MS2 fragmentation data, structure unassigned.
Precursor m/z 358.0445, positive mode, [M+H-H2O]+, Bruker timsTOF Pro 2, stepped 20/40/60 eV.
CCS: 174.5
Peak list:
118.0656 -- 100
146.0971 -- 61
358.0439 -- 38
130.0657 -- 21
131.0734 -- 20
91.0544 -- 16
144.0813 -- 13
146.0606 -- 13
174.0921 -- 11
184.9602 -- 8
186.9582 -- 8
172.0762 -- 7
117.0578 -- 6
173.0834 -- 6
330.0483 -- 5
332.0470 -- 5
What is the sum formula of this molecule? C18H18BrNO3
Write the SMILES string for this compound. O=C(COc1ccc(Br)cc1CO)N1CCCc2ccccc21
